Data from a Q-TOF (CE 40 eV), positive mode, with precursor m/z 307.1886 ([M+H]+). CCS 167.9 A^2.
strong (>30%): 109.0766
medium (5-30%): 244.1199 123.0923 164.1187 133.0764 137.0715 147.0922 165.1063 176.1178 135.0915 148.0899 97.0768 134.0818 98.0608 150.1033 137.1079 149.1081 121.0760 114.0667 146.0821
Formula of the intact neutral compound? C14H22N6O2. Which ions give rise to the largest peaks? 244.1199 C12H14N5O+; 176.1178 C10H14N3+; 164.1187 C9H14N3+; 147.0922 C9H11N2+; 137.0715 C7H9N2O+; 133.0764 C8H9N2+; 123.0923 C7H11N2+; 109.0766 C6H9N2+. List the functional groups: secondary amine; pyrazole. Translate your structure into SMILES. n1(C)cc(C2OCCC2NCc2nc(N(C)C)no2)c(C)n1.
